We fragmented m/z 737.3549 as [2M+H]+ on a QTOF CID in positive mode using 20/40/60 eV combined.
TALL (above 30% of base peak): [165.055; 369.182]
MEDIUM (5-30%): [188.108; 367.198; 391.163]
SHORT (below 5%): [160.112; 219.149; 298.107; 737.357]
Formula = C21H24N2O4
Fragments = 369.182 C21H25N2O4+, 188.108 C12H14NO+, 165.055 C9H9O3+
Groups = amide; methoxy; benzene ring; pyrrolidine
Smiles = COc1cccc(C(=O)NCc2ccc(C(=O)N3CCCC3)cc2)c1OC
